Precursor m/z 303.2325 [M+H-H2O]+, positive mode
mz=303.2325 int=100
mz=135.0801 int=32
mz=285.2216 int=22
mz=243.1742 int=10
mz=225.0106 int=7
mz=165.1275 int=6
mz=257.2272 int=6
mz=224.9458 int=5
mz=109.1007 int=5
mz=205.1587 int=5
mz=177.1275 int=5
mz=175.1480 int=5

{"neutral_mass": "320.2351", "candidate_formulas": "C13H32N6OS (-0.1 ppm), C17H33FO4 (-1.6 ppm), C20H32O3 (+2.0 ppm), C18H34F2S (+2.7 ppm), C15H33ClN4O (+4.7 ppm)", "formula": "C20H32O3", "neutral_losses": "H2O (water) to 285.2216; CH2O2 (formic acid (or H2O + CO)) to 257.2272", "class": "Diterpenoids", "name": "DITERPENE DERIV 329", "smiles": "CC1=CC(=O)CC2C1(C)CCC(C)C2(C)CCC(C)CC(=O)O", "main_family": "Asteraceae", "instrument": "Orbitrap ID-X", "collision_energy": "NCE 20%"}
